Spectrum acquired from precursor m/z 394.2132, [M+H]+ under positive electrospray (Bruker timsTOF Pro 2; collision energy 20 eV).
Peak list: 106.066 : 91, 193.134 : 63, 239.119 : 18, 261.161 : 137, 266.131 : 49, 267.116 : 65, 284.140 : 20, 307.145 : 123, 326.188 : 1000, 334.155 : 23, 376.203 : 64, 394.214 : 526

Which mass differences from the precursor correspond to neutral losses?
H2O (water) to 376.203
Which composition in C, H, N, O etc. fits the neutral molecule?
C23H27N3O3
Identify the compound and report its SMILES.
CC(C)NC(=O)Cc1ccc(NC(=O)Cc2ccc(NC(=O)C3CC3)cc2)cc1
Which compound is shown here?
N-(4-{[(4-{[(propan-2-yl)carbamoyl]methyl}phenyl)carbamoyl]methyl}phenyl)cyclopropanecarboxamide
